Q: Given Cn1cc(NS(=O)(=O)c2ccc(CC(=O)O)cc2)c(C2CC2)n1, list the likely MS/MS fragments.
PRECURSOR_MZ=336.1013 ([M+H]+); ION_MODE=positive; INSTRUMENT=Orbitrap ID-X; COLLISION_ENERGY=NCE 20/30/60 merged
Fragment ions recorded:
strong (>30%): 336.1012 137.0943 136.0865 109.0756 95.0600
medium (5-30%): 70.0522 119.0599 68.0491 69.0443 122.0708 121.0630 92.0491
